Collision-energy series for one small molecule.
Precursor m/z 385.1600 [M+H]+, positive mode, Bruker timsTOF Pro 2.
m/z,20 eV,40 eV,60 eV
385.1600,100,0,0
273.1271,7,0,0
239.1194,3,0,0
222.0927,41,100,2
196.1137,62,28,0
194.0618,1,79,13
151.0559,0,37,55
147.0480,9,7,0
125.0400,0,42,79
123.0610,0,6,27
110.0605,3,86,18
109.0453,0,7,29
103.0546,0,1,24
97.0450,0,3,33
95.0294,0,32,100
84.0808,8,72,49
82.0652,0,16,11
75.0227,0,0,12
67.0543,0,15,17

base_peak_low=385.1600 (C18H26FN2O4S+); base_peak_high=95.0294 (C6H4F+)
{"fragments": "222.0927 C12H13FNO2+; 196.1137 C11H15FNO+; 194.0618 C10H9FNO2+; 151.0559 C9H8FO+; 125.0400 C7H6FO+; 123.0610 C8H8F+; 110.0605 C6H8NO+; 109.0453 C7H6F+", "formula": "C18H25FN2O4S", "name": "4-(4-fluorophenoxy)-N-{[1-(methanesulfonylmethyl)cyclopropyl]methyl}piperidine-1-carboxamide", "smiles": "CS(=O)(=O)CC1(CNC(=O)N2CCC(Oc3ccc(F)cc3)CC2)CC1"}
